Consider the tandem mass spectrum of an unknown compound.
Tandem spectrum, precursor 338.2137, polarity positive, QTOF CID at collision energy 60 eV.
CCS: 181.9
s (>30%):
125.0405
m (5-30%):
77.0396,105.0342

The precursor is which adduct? [M+H]+. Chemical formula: C19H28FNO3. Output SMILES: CCOc1ccc(CN2CCC3(CC2)C(O)CC3OCC)cc1F.
